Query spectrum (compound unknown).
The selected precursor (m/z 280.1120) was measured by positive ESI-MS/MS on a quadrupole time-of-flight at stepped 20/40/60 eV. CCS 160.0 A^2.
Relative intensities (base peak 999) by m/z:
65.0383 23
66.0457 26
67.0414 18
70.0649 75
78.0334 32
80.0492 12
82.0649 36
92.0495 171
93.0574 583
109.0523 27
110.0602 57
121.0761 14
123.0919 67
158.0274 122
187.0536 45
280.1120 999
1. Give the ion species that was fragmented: [M+H]+
2. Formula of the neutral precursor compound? C13H17N3O2S
3. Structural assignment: Cc1ccc(S(=O)(=O)N(C)C2CCCC2C#N)cn1
